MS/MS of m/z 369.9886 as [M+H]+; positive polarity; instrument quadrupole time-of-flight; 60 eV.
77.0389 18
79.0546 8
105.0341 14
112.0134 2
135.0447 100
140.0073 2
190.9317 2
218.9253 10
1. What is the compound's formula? C15H10BrF2NO3
2. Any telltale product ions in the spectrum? 77.0389 = phenyl
3. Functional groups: amide, benzene ring, aryl fluoride, aryl bromide
4. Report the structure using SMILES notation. c1(Br)cc(F)c(C(=O)NCc2ccc3c(c2)OCO3)c(F)c1
